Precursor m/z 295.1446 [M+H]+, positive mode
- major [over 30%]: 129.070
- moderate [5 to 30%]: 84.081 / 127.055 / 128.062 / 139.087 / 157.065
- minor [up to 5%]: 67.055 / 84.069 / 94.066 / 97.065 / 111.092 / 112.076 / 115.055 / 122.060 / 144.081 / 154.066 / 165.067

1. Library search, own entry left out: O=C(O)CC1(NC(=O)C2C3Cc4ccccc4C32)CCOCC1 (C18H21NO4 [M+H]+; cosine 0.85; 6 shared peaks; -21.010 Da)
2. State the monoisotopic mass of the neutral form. 294.1368
3. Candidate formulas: C18H18N2O2 (+1.7 ppm), C14H24ClFO3 (-8.4 ppm), C11H23FN4S2 (+8.5 ppm), C15H22N2O2S (-9.8 ppm); 26 CHNOPSFCl formulas within 10 ppm
4. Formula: C18H18N2O2
5. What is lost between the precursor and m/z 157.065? C7H10N2O
6. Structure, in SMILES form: O=C(Nc1noc2c1CCCC2)C1C2Cc3ccccc3C21
7. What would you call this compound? N-(4,5,6,7-tetrahydro-1,2-benzoxazol-3-yl)-1H,1aH,6H,6aH-cyclopropa[a]indene-1-carboxamide
8. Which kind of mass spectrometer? Bruker timsTOF Pro 2
9. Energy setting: 40 eV
10. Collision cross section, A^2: 176.9
